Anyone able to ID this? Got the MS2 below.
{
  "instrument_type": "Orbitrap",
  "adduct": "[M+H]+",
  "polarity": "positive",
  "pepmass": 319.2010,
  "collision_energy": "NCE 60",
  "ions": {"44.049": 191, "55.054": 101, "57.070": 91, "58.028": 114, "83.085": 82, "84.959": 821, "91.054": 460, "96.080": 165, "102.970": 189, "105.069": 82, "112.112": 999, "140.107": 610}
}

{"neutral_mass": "318.1943", "precursor_ion": "C18H27N2O3+", "fragments": "140.107 C8H14NO+; 112.112 C7H14N+; 96.080 C6H10N+; 91.054 C7H7+; 58.028 C2H4NO+; 57.070 C4H9+; 55.054 C4H7+; 44.049 C2H6N+", "diagnostic_ions": "91.054 = benzyl/tropylium; 57.070 = butyl cation", "formula": "C18H26N2O3", "rdbe": "7", "groups": "amide, lactam, benzene ring", "smiles": "CCOc1ccccc1CNC(=O)CN1CCCCCCC1=O"}
